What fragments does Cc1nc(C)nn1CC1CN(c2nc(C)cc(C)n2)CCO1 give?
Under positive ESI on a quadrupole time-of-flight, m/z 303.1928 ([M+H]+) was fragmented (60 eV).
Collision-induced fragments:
67.0297 107
80.0504 105
82.0659 97
94.0662 80
98.0715 81
107.0610 999
108.0816 135
109.0763 161
123.0924 193
124.0877 100
125.0715 112
136.0875 357
148.0875 212
150.1028 726
154.0981 187
162.1031 240
